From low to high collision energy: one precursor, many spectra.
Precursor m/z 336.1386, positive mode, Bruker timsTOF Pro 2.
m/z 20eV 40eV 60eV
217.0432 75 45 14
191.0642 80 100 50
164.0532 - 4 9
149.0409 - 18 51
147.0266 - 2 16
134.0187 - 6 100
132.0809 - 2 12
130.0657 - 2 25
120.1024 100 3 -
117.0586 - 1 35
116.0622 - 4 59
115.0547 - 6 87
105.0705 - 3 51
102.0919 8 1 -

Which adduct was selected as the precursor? [M+H]+
Formula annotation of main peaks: 217.0432 C11H9N2OS+; 191.0642 C10H11N2S+; 120.1024 C5H14NO2+
Which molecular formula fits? C16H21N3O3S
SMILES: COCCC(CO)NC(=O)Nc1ncc(-c2ccccc2C)s1
